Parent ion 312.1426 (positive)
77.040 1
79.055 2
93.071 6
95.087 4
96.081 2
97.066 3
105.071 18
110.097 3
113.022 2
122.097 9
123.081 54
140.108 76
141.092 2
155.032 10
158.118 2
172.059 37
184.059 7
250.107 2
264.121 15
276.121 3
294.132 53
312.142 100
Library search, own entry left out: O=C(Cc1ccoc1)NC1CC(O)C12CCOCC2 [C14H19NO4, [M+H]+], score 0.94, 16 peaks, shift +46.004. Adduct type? [M+H]+. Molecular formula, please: C13H20F3NO4. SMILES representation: O=C(CCOCC(F)(F)F)NC1CC(O)C12CCOCC2. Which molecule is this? N-[(1R,3R)-3-hydroxy-7-oxaspiro[3.5]nonan-1-yl]-3-(2,2,2-trifluoroethoxy)propanamide. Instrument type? Bruker timsTOF Pro 2. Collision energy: 20 eV. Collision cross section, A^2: 160.9.
